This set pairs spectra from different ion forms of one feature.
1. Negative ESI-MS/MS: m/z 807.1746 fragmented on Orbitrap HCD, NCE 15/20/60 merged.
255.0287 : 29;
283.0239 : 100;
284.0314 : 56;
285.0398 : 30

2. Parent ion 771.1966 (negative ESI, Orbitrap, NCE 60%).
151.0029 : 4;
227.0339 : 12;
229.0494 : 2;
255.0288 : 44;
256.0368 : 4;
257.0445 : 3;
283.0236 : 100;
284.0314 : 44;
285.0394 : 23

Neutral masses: 772.2052 from 807.1746 as [M+Cl]-; 772.2039 from 771.1966 as [M-H]-.
1. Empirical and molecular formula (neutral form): C33H40O21
2. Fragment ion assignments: from the [M-H]- precursor, 285.0394 C15H9O6-; 284.0314 C15H8O6-; 283.0236 C15H7O6-; 255.0288 C14H7O5-; 151.0029 C7H3O4-
3. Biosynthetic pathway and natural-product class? Shikimates and Phenylpropanoids / Flavonoids / Flavonols
4. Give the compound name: Kaempferol 3-sophoroside-7-glucoside
5. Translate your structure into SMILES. O=c1c(OC2OC(CO)C(O)C(O)C2OC2OC(CO)C(O)C(O)C2O)c(-c2ccc(O)cc2)oc2cc(OC3OC(CO)C(O)C(O)C3O)cc(O)c12
